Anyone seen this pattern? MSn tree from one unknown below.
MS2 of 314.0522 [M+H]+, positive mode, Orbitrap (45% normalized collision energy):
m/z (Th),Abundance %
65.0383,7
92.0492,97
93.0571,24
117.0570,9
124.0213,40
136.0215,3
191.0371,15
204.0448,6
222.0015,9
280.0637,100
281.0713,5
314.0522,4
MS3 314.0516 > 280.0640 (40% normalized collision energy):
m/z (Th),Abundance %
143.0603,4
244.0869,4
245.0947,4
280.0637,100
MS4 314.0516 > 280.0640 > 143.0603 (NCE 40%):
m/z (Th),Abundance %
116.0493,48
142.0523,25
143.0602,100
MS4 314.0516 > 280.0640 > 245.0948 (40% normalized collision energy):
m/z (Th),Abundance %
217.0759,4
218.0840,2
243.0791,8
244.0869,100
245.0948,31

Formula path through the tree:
C16H13ClN3S+ -(H2S)-> C16H11ClN3+ -(Cl)-> C16H11N3+
- Predicted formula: C16H12ClN3S
- Assigned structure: c1(-c2ccc(SCc3cccnc3)nn2)ccc(Cl)cc1
